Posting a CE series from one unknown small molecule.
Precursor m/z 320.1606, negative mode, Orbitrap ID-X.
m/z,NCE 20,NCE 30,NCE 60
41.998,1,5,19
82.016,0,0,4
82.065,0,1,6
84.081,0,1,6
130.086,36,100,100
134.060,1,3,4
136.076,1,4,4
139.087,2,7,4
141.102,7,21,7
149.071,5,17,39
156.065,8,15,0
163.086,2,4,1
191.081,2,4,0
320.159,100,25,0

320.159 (C16H22N3O4-) is most intense at low collision energy but is overtaken by 130.086 (C6H12NO2-) at high collision energy.
1. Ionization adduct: [M-H]-
2. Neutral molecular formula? C16H23N3O4
3. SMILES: CC(C)CC(NC(=O)Cn1nc2c(cc1=O)CCCC2)C(=O)O
